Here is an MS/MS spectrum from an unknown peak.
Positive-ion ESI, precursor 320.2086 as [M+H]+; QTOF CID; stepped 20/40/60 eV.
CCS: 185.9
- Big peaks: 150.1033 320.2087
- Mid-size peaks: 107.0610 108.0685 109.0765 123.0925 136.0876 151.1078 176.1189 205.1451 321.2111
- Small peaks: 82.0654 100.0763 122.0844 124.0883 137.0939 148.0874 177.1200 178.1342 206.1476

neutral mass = 319.2008
precursor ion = C16H26N5O2+
fragments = 205.1451 C11H17N4+, 176.1189 C10H14N3+, 150.1033 C8H12N3+, 136.0876 C7H10N3+, 108.0685 C6H8N2+
diagnostic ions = 100.0763 = methylene-morpholinium
formula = C16H25N5O2
rdbe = 7
groups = amide, tertiary amine, aniline nitrogen, piperazine, morpholine, pyrimidine
smiles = Cc1cc(N2CCN(CC(=O)N3CCOCC3)CC2)nc(C)n1
